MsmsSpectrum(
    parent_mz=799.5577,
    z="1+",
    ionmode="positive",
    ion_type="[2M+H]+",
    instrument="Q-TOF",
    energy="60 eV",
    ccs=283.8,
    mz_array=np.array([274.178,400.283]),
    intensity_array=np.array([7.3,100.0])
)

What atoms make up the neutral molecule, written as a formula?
C21H33N7O
Compute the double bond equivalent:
9
Output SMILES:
CCn1cnnc1C1CCN(c2cc(NC3CCCOC3C(C)C)ncn2)CC1
Give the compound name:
6-[4-(4-ethyl-4H-1,2,4-triazol-3-yl)piperidin-1-yl]-N-[2-(propan-2-yl)oxan-3-yl]pyrimidin-4-amine
